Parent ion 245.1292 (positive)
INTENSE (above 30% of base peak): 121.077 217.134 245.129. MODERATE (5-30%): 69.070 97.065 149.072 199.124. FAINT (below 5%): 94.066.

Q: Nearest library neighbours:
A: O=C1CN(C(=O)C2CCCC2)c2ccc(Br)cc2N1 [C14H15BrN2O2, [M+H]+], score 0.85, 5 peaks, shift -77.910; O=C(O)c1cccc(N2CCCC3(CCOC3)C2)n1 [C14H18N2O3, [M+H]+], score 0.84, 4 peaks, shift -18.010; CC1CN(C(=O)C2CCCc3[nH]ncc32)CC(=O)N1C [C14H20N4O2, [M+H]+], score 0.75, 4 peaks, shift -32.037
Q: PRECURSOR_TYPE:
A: [M+H]+
Q: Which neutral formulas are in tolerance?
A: C11H17FN2O3 (-1.6 ppm), C14H16N2O2 (+3.1 ppm), C9H17ClN6 (+6.6 ppm), C9H16F4N2O (+8.4 ppm); 12 CHNOPSFCl formulas within 10 ppm
Q: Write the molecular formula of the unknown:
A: C14H16N2O2
Q: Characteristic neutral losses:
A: CO (carbon monoxide) to 217.134
Q: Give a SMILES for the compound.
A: O=C1CN(C(=O)C2CCCC2)c2ccccc2N1
Q: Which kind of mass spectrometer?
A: Bruker timsTOF Pro 2
Q: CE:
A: 20 eV
Q: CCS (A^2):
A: 154.7
